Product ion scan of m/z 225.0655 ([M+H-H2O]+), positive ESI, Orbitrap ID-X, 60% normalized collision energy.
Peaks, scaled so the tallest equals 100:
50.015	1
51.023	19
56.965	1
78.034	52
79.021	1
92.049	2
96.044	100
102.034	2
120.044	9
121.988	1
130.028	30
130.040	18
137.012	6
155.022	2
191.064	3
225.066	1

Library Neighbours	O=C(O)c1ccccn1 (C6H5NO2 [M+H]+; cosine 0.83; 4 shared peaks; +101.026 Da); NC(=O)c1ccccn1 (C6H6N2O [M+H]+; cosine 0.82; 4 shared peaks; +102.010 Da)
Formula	C13H10N2O3
Smiles	O=C(O)c1ccccc1C(=O)Nc1ccccn1
